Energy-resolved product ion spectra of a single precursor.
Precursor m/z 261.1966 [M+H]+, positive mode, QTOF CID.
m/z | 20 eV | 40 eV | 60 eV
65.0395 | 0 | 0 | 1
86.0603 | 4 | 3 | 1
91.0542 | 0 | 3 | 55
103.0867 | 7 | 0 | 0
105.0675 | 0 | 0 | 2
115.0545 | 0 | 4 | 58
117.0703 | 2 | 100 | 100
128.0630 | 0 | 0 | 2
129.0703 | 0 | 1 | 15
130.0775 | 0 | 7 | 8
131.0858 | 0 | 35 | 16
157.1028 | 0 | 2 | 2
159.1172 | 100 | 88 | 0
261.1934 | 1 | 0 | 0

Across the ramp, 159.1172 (C12H15+) is the base peak at the low end and 117.0703 (C9H9+) at the high end.
1. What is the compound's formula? C16H24N2O
2. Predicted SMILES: CC(NC(=O)C(C)CN)c1ccc2c(c1)CCCC2
